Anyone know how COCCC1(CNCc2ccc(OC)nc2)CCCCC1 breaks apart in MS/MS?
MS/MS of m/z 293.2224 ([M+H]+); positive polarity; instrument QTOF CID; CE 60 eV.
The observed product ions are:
strong (>30%): 94.065 122.060
medium (5-30%): 65.039 67.055 78.034 92.050 93.058
weak (<5%): 79.018
Collision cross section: 173.2
